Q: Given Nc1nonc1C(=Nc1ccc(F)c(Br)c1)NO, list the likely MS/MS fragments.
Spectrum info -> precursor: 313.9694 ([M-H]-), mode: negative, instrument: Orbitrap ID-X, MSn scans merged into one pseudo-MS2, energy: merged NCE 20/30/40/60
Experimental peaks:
41.9982	11	CNO-
78.9187	100	Br-
188.9354	62
200.9352	10
212.9465	26	C7H3BrFN2-
237.9415	17	C8H2BrFN3-
280.9470	8	C9H3BrFN4O-
313.9684	25	C9H6BrFN5O2-
